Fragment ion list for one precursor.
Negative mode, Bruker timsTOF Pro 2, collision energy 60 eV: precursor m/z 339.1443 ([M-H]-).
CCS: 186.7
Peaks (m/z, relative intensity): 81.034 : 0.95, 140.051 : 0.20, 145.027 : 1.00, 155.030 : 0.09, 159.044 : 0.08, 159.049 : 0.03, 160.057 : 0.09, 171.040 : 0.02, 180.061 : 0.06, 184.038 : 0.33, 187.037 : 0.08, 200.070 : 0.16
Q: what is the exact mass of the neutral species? 340.1511. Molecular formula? C16H19F3N4O. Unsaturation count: 8. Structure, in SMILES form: CC1(C)CN(Cc2c[nH]nn2)CC(c2cccc(C(F)(F)F)c2)O1.
